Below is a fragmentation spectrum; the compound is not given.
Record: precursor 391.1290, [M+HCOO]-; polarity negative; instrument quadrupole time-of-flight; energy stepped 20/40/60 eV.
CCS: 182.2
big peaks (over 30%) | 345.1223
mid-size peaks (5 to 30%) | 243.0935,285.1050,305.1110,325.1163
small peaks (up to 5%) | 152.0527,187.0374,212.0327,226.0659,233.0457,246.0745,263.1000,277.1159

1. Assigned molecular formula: C16H18F4N2O2
2. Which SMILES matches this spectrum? CC(=O)NC1CCC(C(F)(F)F)N(C(=O)c2cc(C)cc(F)c2)C1
